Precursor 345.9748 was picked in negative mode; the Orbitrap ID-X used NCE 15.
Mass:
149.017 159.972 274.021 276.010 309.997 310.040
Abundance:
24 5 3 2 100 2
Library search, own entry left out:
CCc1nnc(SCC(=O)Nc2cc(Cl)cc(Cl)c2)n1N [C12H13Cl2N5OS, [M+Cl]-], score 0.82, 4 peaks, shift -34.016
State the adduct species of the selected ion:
[M+Cl]-
Uncharged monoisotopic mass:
311.0051
Formula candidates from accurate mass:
C13H11Cl2N3S (+1.0 ppm), C14H8F3NS2 (+1.2 ppm), C10H12Cl2FN3OS (-2.6 ppm), C11HF4N5O2 (-4.0 ppm), C11H6F5NO2S (+4.7 ppm); 34 CHNOPSFCl formulas within 5 ppm
Which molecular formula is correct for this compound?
C13H11Cl2N3S
Interpreted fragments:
309.997 C13H10Cl2N3S-; 159.972 C6H4Cl2N-; 149.017 C7H5N2S-
Observed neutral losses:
ClH (hydrogen chloride) to 309.997
Calculate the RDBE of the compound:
9
Moieties:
aniline nitrogen; benzene ring; pyridine; aryl chloride
Deduced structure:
S=C(NCc1ccncc1)Nc1ccc(Cl)cc1Cl
